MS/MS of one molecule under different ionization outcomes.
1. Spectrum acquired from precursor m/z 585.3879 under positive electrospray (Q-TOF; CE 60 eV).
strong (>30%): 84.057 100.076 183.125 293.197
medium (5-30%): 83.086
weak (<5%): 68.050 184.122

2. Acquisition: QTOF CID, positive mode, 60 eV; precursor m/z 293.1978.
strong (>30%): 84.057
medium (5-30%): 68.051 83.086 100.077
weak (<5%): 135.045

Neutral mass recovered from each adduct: 292.1903 from 585.3879 as [2M+H]+, 292.1905 from 293.1978 as [M+H]+.
- Molecular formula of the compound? C15H24N4O2
- Which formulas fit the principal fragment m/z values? from the [2M+H]+ precursor, 293.197 C15H25N4O2+; 183.125 C8H15N4O+; 100.076 C5H10NO+; 84.057 C3H6N3+; 83.086 C6H11+
- Tentative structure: COC1CC(c2nncn2C)N(C(=O)C2CCCCC2)C1
